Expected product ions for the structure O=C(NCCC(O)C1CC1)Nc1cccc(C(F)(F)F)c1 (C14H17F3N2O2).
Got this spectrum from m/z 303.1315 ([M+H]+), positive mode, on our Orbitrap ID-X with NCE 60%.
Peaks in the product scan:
44.0492 5 C2H6N+
53.0383 13 C4H5+
55.0539 13 C4H7+
56.0492 50 C3H6N+
79.0538 75 C6H7+
81.0694 100 C6H9+
98.0959 9 C6H12N+
105.0331 5 C7H5O+
139.0553 7
162.0524 6 C7H7F3N+
